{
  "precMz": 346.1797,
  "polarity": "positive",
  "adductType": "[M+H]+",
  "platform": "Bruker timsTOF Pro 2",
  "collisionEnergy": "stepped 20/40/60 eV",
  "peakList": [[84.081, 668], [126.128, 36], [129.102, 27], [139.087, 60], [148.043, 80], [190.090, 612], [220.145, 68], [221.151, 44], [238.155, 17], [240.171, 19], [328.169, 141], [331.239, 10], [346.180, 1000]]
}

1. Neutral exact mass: 345.1722
2. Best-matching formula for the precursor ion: C15H28N3O4S+
3. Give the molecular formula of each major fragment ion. 328.169 C15H26N3O3S+; 220.145 C12H18N3O+; 190.090 C8H16NO2S+; 148.043 C5H10NO2S+; 139.087 C7H11N2O+; 126.128 C8H16N+; 84.081 C5H10N+
4. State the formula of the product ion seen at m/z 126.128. C8H16N+
5. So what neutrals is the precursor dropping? H2O (water) to 328.169
6. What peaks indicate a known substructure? 84.081 = tetrahydropyridinium (piperidine type)
7. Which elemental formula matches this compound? C15H27N3O4S
8. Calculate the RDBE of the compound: 4
9. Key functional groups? amide; lactam; sulfonamide; piperidine
10. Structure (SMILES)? CCCS(=O)(=O)N1CCCCC1C(=O)NCCC1CCC(=O)N1
